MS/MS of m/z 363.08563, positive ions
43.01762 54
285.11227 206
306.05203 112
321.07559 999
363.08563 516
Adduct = [M+H-2H2O]+
Formula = C21H18O8
Fragments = 321.07559 C19H13O5+, 306.05203 C18H10O5+, 43.01762 C2H3O+
Np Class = Polyketides > Polycyclic aromatic polyketides
Name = Daunomycinone
Smiles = COc1cccc2c1C(=O)c1c(O)c3c(c(O)c1C2=O)CC(O)(C(C)=O)CC3O
Instrument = Orbitrap ID-X
Collision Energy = NCE 30%
